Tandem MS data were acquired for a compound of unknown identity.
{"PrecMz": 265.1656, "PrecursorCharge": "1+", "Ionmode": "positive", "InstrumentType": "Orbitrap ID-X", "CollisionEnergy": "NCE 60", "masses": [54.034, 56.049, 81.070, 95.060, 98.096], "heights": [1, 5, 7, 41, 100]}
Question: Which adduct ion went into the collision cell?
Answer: [M+H]+
Question: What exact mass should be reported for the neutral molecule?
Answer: 264.1586
Question: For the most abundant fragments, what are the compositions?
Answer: 98.096 C6H12N+; 95.060 C5H7N2+; 81.070 C6H9+
Question: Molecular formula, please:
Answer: C13H20N4O2
Question: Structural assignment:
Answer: Cn1cc(CC(=O)NC2(C(N)=O)CCCCC2)cn1
